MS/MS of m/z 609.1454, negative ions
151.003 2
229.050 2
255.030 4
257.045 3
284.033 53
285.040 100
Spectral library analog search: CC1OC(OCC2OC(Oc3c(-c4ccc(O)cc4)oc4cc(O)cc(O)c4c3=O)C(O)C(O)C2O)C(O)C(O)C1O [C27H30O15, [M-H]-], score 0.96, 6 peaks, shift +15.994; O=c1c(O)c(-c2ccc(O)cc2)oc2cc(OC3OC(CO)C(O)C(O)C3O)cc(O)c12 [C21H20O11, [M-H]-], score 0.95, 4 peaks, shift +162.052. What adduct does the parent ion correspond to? [M-H]-. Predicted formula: C27H30O16. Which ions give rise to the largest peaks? 285.040 C15H9O6-, 284.033 C15H8O6-, 255.030 C14H7O5-. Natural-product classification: Shikimates and Phenylpropanoids > Flavonoids. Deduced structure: OC1C(Oc2c(-c3ccc(O)cc3)oc3cc(O)cc(O)c3c2=O)OC(COC2OC(CO)C(O)C(O)C2O)C(O)C1O. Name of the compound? Kaempferol 3-O-gentiobioside. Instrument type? Orbitrap ID-X. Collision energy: NCE 45.
